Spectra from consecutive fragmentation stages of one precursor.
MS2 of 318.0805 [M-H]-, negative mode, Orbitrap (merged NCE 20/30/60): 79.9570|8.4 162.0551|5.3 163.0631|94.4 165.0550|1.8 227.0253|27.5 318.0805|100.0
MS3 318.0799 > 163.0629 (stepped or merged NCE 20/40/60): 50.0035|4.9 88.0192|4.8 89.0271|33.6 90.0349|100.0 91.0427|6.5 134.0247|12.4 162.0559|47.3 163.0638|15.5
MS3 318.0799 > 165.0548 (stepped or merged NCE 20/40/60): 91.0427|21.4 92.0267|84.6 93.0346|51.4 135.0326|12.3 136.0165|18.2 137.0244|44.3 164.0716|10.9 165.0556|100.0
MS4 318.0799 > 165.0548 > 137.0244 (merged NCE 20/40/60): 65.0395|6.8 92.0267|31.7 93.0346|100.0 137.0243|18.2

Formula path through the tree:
C16H16NO4S- -(C7H7O2S)-> C9H9NO2-
Q: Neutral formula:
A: C16H17NO4S
Q: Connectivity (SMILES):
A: CCOC(=O)c1cccc(NS(=O)(=O)Cc2ccccc2)c1
